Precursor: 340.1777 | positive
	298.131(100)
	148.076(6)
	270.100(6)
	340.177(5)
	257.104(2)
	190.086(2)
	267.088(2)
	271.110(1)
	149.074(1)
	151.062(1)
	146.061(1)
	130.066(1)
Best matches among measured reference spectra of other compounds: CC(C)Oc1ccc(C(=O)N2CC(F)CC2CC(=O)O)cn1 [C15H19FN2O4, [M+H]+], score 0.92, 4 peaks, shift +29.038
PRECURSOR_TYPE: [M+H]+
Formulas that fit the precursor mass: C12H27Cl2N7 (-0.2 ppm), C18H21N5O2 (+2.6 ppm), C10H25N7O4S (+4.6 ppm), C15H31ClNO3P (-7.6 ppm); 33 CHNOPSFCl formulas within 10 ppm
Chemical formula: C18H21N5O2
Major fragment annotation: 298.131 C15H16N5O2+; 270.100 C13H12N5O2+; 148.076 C9H10NO+
Characteristic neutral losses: C3H6 (propene) to 298.131
Q: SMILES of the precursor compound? Cc1noc2ncnc(N(Cc3ccnc(OC(C)C)c3)C3CC3)c12
Instrument: Bruker timsTOF Pro 2
Energy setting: 20 eV
Collision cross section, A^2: 181.2
